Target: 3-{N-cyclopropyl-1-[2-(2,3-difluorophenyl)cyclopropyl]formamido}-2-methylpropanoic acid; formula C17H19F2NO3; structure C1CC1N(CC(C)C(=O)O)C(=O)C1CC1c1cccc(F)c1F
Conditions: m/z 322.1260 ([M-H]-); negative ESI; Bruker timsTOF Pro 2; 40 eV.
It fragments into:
113.020 46
113.040 19
127.038 24
132.039 13
133.045 100
214.070 15
216.085 15
236.092 52
